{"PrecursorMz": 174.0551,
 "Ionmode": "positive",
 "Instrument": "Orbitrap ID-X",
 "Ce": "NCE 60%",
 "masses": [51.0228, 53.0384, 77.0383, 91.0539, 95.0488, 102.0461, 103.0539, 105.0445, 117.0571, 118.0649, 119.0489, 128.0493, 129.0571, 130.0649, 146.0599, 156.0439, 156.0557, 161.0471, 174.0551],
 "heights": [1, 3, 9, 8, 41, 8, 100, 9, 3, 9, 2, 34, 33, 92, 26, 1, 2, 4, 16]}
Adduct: [M+H]+
Neutral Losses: CO (carbon monoxide) to 146.0599; CO2 (carbon dioxide) to 130.0649; CH2O2 (formic acid (or H2O + CO)) to 128.0493
Formula: C10H7NO2
Name: Isoquinoline-6-carboxylic acid
Smiles: O=C(O)c1ccc2cnccc2c1
